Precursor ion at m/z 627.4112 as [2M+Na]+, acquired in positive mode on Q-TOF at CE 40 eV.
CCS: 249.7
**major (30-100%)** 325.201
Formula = C17H26N4O
